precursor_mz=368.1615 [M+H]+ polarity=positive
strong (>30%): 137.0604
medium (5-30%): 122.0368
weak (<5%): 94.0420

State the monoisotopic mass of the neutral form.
367.1532
Formulas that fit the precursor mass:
C12H23ClFN7O3 (+2.0 ppm), C20H21N3O4 (+2.8 ppm), C14H23F2N3O6 (-3.5 ppm), C16H27ClFNO5 (-5.3 ppm), C15H21F4N3O3 (+6.3 ppm); 72 CHNOPSFCl formulas within 10 ppm
MolecularFormula:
C20H21N3O4
Formula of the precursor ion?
C20H22N3O4+
Fragment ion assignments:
137.0604 C8H9O2+, 122.0368 C5H4N3O+
Please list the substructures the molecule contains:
phenol, methoxy, tertiary amine, benzene ring, morpholine
Proposed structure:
n1oc(-c2ccccc2)nc1C1CN(Cc2ccc(OC)c(O)c2)CCO1
MS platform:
Bruker timsTOF Pro 2
Which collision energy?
40 eV
Collision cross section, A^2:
197.9
